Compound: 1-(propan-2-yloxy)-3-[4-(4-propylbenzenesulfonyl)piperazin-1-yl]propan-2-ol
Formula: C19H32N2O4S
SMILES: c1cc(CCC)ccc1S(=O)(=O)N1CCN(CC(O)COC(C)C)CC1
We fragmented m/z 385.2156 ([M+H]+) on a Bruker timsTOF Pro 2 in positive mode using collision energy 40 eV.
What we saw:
DOMINANT [above 30% of base peak] | 99.0924, 281.1321
INTERMEDIATE [5-30%] | 325.1579, 97.0767, 343.1685, 295.1474, 123.0924
MINOR [below 5%] | 385.2157, 159.1137, 283.1294, 70.0651, 84.0680, 142.1104, 100.0764, 307.1469
